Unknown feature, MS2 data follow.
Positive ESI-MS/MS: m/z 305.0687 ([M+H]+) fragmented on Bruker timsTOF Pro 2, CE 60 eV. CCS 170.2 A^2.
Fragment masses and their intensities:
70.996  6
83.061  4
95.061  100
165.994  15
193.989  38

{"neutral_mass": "304.0606", "precursor_ion": "C11H12F3N4OS+", "fragments": "193.989 C6H3F3NOS+, 165.994 C5H3F3NS+, 95.061 C5H7N2+, 83.061 C4H7N2+", "formula": "C11H11F3N4OS", "rdbe": "7", "groups": "amide, pyrazole, thiazole, trifluoromethyl", "smiles": "Cc1nc(C(F)(F)F)sc1C(=O)NCc1ccnn1C"}
